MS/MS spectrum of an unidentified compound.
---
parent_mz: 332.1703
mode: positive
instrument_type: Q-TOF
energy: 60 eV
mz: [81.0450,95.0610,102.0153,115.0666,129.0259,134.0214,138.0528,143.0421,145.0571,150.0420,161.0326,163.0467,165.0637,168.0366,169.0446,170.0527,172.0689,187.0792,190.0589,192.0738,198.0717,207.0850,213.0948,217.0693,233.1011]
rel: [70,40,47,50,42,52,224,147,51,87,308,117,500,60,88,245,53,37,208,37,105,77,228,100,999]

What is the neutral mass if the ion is [M+H]+? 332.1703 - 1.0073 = 331.1630 Da.
formula_candidates=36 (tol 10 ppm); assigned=C14H20F3N5O; error=+3.1 ppm; rdbe=6
Consistent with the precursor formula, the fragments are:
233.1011 C9H12F3N4+, loss of C5H9NO
213.0948 C9H11F2N4+, loss of C5H10FNO
190.0589 C7H7F3N3+, loss of C7H14N2O
170.0527 C7H6F2N3+, loss of C7H15FN2O
161.0326 C6H4F3N2+, loss of C8H17N3O
Hit: 4-[4-(dimethylamino)-6-(trifluoromethyl)pyrimidin-2-yl]-3-propylpiperazin-2-one, C14H20F3N5O, CCCC1C(=O)NCCN1c1nc(N(C)C)cc(C(F)(F)F)n1
